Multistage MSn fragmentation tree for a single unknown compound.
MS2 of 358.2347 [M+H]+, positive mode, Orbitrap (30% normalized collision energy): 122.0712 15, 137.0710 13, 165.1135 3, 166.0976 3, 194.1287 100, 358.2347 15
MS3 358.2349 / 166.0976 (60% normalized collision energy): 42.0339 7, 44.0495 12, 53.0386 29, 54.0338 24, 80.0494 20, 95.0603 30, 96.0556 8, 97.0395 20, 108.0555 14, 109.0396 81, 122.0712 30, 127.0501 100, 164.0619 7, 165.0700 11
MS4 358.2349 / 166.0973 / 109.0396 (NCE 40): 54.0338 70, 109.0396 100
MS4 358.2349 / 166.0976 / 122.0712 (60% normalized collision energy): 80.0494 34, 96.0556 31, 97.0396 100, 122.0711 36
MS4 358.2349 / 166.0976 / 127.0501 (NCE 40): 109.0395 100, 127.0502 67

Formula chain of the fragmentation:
C18H28N7O+, minus C10H16N4 gives C8H12N3O+, minus C3H7N gives C5H5N2O+
C18H28N7O+, minus C10H16N4 gives C8H12N3O+, minus C2H4O gives C6H8N3+
Proposed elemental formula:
C18H27N7O
Suggested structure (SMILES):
CCn1nc(C)cc1C(=O)NCCCN1CCN(c2ncccn2)CC1
